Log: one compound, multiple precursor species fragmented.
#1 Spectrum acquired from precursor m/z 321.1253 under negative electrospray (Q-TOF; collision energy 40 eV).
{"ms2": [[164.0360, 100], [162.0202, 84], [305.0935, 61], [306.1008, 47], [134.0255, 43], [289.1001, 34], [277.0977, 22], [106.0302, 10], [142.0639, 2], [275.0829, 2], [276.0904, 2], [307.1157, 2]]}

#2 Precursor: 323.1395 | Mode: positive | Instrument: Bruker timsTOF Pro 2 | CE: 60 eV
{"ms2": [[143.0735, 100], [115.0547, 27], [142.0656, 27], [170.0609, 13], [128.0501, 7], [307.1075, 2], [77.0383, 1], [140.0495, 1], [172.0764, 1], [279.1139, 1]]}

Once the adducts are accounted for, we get 322.1326 from 321.1253 as [M-H]-, 322.1322 from 323.1395 as [M+H]+.
Formula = C19H18N2O3
Fragments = from the [M-H]- precursor, 306.1008 C18H14N2O3-, 305.0935 C18H13N2O3-, 164.0360 C8H6NO3-, 162.0202 C8H4NO3-, 134.0255 C7H4NO2-
Smiles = COc1ccc(NC(=O)c2ccc3nc(C)ccc3c2)cc1CO
